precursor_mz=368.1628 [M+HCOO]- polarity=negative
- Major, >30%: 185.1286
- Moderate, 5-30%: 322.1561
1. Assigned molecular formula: C16H22FN3O3
2. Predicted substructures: urea; carbamate; benzene ring; aryl fluoride
3. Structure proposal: CCNC(=O)NC1CCCC(OC(=O)Nc2ccc(F)cc2)C1
4. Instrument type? Orbitrap ID-X
5. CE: NCE 20
